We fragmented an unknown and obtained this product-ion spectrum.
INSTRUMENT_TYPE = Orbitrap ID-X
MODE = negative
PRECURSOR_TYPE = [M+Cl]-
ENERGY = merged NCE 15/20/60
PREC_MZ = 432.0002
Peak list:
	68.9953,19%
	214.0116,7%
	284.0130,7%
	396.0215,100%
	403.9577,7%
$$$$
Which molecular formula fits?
C16H10ClF6NO2
Canonical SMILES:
O=C(Nc1ccc(C(O)(C(F)(F)F)C(F)(F)F)cc1)c1ccccc1Cl
